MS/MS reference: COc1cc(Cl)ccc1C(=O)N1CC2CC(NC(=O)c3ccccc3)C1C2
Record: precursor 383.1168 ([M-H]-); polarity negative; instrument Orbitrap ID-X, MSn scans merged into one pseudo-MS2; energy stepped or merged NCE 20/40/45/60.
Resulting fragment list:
41.998 23
120.045 8
126.996 5
151.991 3
170.001 31
198.091 4
241.097 4
383.117 100
